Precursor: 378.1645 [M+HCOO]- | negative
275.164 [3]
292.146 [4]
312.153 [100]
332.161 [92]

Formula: C15H22F3N3O2
Name: N-[2-(3,5-dimethyl-1,2-oxazol-4-yl)propyl]-3-methyl-3-(2,2,2-trifluoroethyl)azetidine-1-carboxamide
Smiles: Cc1noc(C)c1C(C)CNC(=O)N1CC(C)(CC(F)(F)F)C1
Instrument: Bruker timsTOF Pro 2
Collision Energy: 20 eV
Ccs: 186.6
